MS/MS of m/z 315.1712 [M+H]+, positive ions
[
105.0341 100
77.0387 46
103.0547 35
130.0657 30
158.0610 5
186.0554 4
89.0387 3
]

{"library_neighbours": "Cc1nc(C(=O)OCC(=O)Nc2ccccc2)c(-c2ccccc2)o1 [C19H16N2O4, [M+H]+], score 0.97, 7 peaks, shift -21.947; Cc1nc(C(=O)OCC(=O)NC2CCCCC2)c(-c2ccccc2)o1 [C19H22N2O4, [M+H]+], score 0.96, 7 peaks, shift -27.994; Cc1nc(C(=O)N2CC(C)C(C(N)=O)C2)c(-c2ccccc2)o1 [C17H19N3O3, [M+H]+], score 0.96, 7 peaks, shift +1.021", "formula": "C18H22N2O3", "fragments": "186.0554 C11H8NO2+; 158.0610 C10H8NO+; 130.0657 C9H8N+; 77.0387 C6H5+", "groups": "amide, benzene ring", "smiles": "o1c(C)nc(C(=O)N(C)CC2CCCCO2)c1-c1ccccc1", "instrument": "Bruker timsTOF Pro 2", "collision_energy": "60 eV", "ccs": "174.8"}
